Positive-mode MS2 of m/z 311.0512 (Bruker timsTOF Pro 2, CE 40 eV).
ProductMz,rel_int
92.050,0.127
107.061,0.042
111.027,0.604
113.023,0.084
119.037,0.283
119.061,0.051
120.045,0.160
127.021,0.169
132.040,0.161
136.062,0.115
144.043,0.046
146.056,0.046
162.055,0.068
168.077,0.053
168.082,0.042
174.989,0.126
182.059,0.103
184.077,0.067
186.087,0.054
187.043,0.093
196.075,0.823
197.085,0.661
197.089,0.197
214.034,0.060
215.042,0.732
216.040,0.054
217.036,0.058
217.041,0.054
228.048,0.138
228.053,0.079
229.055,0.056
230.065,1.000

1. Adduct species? [M+H]+
2. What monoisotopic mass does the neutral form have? 310.0446
3. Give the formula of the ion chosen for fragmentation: C13H15N2O3S2+
4. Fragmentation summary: 136.062 C7H8N2O+, 120.045 C7H6NO+, 119.061 C7H7N2+, 119.037 C7H5NO+, 111.027 C6H7S+, 107.061 C6H7N2+, 92.050 C6H6N+
5. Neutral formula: C13H14N2O3S2
6. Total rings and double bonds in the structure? 8
7. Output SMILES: Cc1cc(S(=O)(=O)Nc2ccccc2C(N)=O)c(C)s1
